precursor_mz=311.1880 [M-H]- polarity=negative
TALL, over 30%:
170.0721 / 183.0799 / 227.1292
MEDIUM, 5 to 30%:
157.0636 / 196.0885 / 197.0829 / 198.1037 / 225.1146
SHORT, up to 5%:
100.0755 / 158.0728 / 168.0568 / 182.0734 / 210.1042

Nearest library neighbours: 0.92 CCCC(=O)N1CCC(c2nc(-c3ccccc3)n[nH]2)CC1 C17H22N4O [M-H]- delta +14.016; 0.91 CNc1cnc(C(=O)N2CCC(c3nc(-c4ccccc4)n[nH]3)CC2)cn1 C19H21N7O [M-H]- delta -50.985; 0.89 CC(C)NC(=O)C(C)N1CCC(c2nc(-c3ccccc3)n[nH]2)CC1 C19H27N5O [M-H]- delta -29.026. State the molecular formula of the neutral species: C18H24N4O. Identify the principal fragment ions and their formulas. 227.1292 C13H15N4-; 225.1146 C13H13N4-; 170.0721 C10H8N3-. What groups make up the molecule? amide; benzene ring; piperidine. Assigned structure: CCCCC(=O)N1CCC(c2nc(-c3ccccc3)n[nH]2)CC1. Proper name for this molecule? 1-[4-(3-phenyl-1H-1,2,4-triazol-5-yl)piperidin-1-yl]pentan-1-one. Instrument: Bruker timsTOF Pro 2. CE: 60 eV. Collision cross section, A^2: 187.3.
